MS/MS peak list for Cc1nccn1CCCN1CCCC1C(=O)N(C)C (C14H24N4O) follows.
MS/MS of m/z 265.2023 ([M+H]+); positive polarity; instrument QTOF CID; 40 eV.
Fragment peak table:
+ (<5%):
95.060 [C5H7N2+]	110.060 [C6H8NO+]
++ (5-30%):
84.081 [C5H10N+]	98.060 [C5H8NO+]	108.081 [C7H10N+]	123.092 [C7H11N2+]	183.150 [C10H19N2O+]	192.149 [C11H18N3+]
+++ (>30%):
82.065 [C5H8N+]	110.097 [C7H12N+]	126.092 [C7H12NO+]	155.118 [C8H15N2O+]
